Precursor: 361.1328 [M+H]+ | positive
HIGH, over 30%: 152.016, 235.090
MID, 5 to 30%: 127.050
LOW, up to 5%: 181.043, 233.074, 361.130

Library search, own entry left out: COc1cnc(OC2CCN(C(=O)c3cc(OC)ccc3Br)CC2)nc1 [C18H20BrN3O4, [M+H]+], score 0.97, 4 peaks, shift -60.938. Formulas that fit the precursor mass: C17H20N4O3S (-0.2 ppm), C12H23F2N2O6P (-1.8 ppm), C14H18F2N4O5 (+2.8 ppm); 47 CHNOPSFCl formulas within 5 ppm. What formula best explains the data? C17H20N4O3S. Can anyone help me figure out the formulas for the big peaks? 235.090 C12H15N2OS+; 152.016 C7H6NOS+; 127.050 C5H7N2O2+. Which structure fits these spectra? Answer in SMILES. COc1cnc(OC2CCN(C(=O)c3cccnc3SC)CC2)nc1. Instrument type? Orbitrap ID-X. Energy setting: 20% (normalized).
